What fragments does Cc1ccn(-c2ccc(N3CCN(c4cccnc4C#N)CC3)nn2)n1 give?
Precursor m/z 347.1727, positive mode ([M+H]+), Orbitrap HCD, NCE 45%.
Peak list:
picco 83.060: 21 | picco 107.060: 4 | picco 120.056: 10 | picco 134.071: 5 | picco 146.071: 19 | picco 158.071: 8 | picco 161.082: 8 | picco 170.071: 3 | picco 172.087: 4 | picco 185.082: 12 | picco 186.090: 4 | picco 202.109: 100 | picco 228.125: 17 | picco 306.146: 4 | picco 330.146: 3 | picco 347.173: 43
